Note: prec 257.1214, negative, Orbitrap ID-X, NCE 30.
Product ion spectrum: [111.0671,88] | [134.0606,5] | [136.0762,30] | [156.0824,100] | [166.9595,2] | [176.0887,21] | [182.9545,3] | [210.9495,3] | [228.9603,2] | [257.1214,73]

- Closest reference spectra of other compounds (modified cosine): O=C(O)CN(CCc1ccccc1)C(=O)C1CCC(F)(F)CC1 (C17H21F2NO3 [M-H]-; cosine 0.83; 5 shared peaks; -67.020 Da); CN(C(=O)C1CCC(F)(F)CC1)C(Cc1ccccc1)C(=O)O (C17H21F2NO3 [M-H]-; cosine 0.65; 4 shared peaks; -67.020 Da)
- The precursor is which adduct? [M-H]-
- Candidate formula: C11H16F2N4O
- Report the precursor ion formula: C11H15F2N4O-
- Major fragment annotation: 136.0762 C8H10NO-; 134.0606 C8H8NO-; 111.0671 C4H7N4-
- Sum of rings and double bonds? 5
- SMILES: CN(Cc1ncn[nH]1)C(=O)C1CCC(F)(F)CC1
